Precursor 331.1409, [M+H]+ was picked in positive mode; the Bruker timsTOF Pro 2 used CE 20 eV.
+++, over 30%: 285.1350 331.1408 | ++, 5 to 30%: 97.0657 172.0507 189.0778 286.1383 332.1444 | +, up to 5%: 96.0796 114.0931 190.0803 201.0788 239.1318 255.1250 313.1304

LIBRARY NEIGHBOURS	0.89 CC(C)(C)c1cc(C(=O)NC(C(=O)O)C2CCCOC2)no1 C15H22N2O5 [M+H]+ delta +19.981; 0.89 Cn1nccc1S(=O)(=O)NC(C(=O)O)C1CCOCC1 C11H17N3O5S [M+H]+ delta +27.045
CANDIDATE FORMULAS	C16H18N4O4 (+2.5 ppm), C9H23FN6O2S2 (+8.6 ppm), C13H19F5N2O2 (-9.2 ppm); 56 CHNOPSFCl formulas within 10 ppm
FORMULA	C16H18N4O4
PRECURSOR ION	C16H19N4O4+
NEUTRAL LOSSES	CH2O2 (formic acid (or H2O + CO)) to 285.1350
RDBE	10
GROUPS	carboxylic acid; amide; benzene ring
NAME	2-(oxan-3-yl)-2-[(1-phenyl-1H-1,2,4-triazol-3-yl)formamido]acetic acid
SMILES	O=C(NC(C(=O)O)C1CCCOC1)c1ncn(-c2ccccc2)n1
